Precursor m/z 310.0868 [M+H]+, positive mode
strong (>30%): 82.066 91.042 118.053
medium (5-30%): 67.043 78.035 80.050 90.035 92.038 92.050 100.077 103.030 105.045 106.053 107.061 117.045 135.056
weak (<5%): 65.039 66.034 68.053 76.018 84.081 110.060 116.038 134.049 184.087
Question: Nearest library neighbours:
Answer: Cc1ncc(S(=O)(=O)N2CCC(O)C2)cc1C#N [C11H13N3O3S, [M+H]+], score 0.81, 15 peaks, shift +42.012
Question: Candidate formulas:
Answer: C15H17Cl2N3 (-1.4 ppm), C13H15N3O4S (+3.9 ppm), C10H19N3O4S2 (-7.0 ppm); 58 CHNOPSFCl formulas within 10 ppm
Question: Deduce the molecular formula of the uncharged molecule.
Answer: C13H15N3O4S
Question: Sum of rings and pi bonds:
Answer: 8
Question: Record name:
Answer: rac-(3R,4R)-1-[(5-cyano-6-methylpyridin-3-yl)sulfonyl]-4-methylpyrrolidine-3-carboxylic acid
Question: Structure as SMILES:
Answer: Cc1ncc(S(=O)(=O)N2CC(C)C(C(=O)O)C2)cc1C#N
Question: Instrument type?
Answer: Bruker timsTOF Pro 2
Question: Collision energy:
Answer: 60 eV
